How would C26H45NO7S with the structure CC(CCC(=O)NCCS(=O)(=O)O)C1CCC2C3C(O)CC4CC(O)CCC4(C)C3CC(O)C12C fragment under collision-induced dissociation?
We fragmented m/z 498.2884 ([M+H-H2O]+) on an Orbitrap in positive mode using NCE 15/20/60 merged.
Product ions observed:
strong (>30%): 126.0217 337.2527 462.2693
medium (5-30%): 95.0853 105.0695 107.0856 117.0181 119.0855 157.1012 183.1167 185.1336 209.1324
